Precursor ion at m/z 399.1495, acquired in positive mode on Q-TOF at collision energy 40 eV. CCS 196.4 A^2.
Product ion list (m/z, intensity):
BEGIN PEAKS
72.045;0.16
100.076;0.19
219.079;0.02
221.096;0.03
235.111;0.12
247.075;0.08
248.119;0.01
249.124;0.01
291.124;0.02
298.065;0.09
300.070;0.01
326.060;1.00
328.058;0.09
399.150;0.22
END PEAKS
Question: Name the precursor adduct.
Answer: [M+H]+
Question: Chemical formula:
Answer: C20H22N4O3S
Question: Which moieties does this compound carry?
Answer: amide, sulfone, aniline nitrogen, benzene ring, pyrimidine
Question: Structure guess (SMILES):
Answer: c1(S(C)(=O)=O)ccc2ncnc(Nc3ccc(C(=O)N(CC)CC)cc3)c2c1
